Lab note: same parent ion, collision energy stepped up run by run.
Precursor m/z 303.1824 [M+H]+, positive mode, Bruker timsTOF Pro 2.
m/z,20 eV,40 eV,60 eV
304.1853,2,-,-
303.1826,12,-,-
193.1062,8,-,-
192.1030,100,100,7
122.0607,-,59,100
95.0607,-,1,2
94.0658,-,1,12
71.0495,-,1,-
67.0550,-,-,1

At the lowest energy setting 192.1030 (C11H14NO2+) is the base peak; at the highest, 122.0607 (C7H8NO+) is.
1. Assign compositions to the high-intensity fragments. 192.1030 C11H14NO2+, 122.0607 C7H8NO+, 94.0658 C6H8N+
2. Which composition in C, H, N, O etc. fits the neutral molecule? C16H22N4O2
3. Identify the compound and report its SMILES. Cc1cc(C(=O)NCc2nccn2C)c(C)n1C1CCOC1
